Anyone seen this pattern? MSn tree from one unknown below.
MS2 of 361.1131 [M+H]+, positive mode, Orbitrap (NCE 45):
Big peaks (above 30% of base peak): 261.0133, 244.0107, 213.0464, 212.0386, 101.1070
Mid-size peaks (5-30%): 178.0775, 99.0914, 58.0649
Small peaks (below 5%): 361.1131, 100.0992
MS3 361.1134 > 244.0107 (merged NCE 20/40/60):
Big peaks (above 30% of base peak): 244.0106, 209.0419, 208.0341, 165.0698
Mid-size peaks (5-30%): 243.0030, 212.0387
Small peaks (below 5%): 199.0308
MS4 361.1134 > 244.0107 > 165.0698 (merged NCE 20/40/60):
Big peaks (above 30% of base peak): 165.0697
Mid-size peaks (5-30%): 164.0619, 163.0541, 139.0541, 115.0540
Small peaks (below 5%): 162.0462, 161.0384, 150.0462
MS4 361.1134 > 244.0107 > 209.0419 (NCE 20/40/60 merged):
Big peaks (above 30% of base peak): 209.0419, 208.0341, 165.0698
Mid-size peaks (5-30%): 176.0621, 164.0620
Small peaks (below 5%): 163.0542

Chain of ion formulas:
C19H22ClN2OS+ -(C5H13N2O)-> C14H9ClS+ -(Cl)-> C14H9S+
FORMULA: C19H21ClN2OS
SMILES: CN1CCN(C2Cc3ccccc3[S+]([O-])c3ccc(Cl)cc32)CC1
